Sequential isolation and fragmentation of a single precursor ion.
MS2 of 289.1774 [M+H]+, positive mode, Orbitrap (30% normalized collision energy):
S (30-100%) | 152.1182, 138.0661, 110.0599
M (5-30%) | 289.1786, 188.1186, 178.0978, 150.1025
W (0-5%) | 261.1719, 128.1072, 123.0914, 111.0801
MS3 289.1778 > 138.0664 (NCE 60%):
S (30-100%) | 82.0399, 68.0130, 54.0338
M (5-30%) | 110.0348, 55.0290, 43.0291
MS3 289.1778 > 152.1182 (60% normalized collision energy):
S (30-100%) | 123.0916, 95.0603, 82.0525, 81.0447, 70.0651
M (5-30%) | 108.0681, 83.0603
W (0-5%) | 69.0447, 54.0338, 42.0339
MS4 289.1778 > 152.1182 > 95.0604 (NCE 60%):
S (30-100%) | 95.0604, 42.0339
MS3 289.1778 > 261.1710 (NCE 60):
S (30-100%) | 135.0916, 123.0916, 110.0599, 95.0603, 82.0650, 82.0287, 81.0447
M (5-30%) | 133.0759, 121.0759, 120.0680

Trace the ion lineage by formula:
C14H21N6O+ -(C8H13N3)-> C6H8N3O+
C14H21N6O+ -(C6H7N3O)-> C8H14N3+ -(C3H7N)-> C5H7N2+
C14H21N6O+ -(N2)-> C14H21N4O+
Formula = C14H20N6O
Smiles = CCn1cc(CC(=O)N2CCCC(c3ncc[nH]3)C2)nn1
